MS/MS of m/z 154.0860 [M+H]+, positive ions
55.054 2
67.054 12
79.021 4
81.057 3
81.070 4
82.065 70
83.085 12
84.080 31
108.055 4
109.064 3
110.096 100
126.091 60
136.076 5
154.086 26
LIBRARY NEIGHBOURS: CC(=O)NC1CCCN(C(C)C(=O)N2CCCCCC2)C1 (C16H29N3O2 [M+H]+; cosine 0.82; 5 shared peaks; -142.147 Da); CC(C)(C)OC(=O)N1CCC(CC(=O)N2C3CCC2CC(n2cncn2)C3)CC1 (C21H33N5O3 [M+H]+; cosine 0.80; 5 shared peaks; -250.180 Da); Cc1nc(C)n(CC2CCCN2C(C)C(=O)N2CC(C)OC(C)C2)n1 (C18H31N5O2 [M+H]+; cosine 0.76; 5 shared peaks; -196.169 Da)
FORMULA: C8H11NO2
SMILES: CCc1c(C(=O)O)ccn1C
NAME: 2-ethyl-1-methyl-1H-pyrrole-3-carboxylic acid
INSTRUMENT: Orbitrap ID-X
COLLISION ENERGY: NCE 20%
